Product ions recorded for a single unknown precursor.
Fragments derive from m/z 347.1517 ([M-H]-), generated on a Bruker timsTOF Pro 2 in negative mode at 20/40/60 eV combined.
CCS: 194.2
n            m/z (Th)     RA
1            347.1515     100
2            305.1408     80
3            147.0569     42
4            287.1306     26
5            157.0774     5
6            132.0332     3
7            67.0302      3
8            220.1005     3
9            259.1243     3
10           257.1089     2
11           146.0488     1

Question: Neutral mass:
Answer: 348.1586
Question: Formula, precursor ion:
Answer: C20H19N4O2-
Question: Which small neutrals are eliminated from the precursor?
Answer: C2H2O (ketene) to 305.1408
Question: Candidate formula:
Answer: C20H20N4O2
Question: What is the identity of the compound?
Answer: N-(2-acetamido-5-methylphenyl)-4-[(1H-pyrazol-1-yl)methyl]benzamide
Question: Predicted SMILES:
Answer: C(=O)(Nc1cc(C)ccc1NC(C)=O)c1ccc(Cn2cccn2)cc1
